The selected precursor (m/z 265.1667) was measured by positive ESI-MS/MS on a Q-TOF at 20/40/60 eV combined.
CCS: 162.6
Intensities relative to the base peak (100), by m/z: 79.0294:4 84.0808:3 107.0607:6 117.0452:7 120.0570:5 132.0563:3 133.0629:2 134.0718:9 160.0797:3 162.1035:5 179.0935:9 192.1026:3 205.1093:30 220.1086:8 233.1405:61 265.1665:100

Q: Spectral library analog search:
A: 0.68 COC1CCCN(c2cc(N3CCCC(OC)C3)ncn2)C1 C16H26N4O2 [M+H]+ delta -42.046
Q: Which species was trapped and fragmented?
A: [M+H]+
Q: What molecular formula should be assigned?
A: C13H20N4O2
Q: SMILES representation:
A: CCNC(=O)c1ccc(N2CCCC(OC)C2)nn1
Q: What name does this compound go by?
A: N-ethyl-6-(3-methoxypiperidin-1-yl)pyridazine-3-carboxamide
